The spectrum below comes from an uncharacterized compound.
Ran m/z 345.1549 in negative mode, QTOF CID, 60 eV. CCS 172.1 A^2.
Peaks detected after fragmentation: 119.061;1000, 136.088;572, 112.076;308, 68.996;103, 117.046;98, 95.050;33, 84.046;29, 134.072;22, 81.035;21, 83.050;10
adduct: [M-H]-
neutral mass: 346.1617
precursor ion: C15H20F3N4O2-
fragments: 136.088 C7H10N3-, 119.061 C7H7N2-, 117.046 C7H5N2-, 112.076 C6H10NO-, 68.996 CF3-
formula: C15H21F3N4O2
rdbe: 6
groups: alcohol; urea; pyrazole; trifluoromethyl
smiles: O=C(NC1CCCc2cn[nH]c21)N1CCCC(O)(C(F)(F)F)CC1
